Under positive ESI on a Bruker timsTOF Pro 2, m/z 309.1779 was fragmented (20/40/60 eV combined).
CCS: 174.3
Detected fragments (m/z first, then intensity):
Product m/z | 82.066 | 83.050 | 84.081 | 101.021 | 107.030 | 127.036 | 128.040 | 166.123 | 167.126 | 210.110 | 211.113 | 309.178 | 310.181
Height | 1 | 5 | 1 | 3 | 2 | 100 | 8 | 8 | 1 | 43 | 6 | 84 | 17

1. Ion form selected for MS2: [M+H]+
2. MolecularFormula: C17H22F2N2O
3. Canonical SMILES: CC1(C(=O)NC2CCCN(Cc3c(F)cccc3F)C2)CC1
